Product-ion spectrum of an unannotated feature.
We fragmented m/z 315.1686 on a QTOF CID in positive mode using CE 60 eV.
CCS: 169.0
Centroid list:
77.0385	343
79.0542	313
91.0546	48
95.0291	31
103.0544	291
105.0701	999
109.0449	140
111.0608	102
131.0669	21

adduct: [M+H]+
precursor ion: C16H22F3N2O+
fragments: 111.0608 C7H8F+; 109.0449 C7H6F+; 105.0701 C8H9+; 103.0544 C8H7+; 91.0546 C7H7+; 79.0542 C6H7+; 77.0385 C6H5+
formula: C16H21F3N2O
smiles: O=C(NCCc1ccccc1)NC1CCCC(C(F)(F)F)C1
